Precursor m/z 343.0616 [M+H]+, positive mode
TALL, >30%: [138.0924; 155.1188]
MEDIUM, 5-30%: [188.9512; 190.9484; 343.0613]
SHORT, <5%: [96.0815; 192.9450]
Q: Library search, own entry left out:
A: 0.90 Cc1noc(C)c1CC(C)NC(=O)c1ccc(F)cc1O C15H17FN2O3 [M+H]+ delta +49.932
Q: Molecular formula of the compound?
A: C15H16Cl2N2O3
Q: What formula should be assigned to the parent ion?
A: C15H17Cl2N2O3+
Q: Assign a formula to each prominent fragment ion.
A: 188.9512 C7H3Cl2O2+, 155.1188 C8H15N2O+, 138.0924 C8H12NO+
Q: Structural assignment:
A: Cc1noc(C)c1CC(C)NC(=O)c1c(O)cc(Cl)cc1Cl
Q: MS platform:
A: Bruker timsTOF Pro 2
Q: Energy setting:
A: 20 eV
Q: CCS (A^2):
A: 174.8
